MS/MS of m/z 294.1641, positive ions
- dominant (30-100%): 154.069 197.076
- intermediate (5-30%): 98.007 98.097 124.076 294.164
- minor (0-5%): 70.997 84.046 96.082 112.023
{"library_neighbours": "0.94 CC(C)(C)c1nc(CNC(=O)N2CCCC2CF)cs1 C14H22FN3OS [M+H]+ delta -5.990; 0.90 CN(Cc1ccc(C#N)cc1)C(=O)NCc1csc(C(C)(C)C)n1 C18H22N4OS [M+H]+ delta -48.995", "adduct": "[M+H]+", "formula": "C15H23N3OS", "fragments": "197.076 C9H13N2OS+; 154.069 C8H12NS+; 124.076 C7H10NO+; 98.097 C6H12N+; 98.007 C4H4NS+", "groups": "urea; thiazole", "smiles": "C=CCN(CC=C)C(=O)NCc1csc(C(C)(C)C)n1", "instrument": "Bruker timsTOF Pro 2", "collision_energy": "20/40/60 eV combined", "ccs": "170.0"}
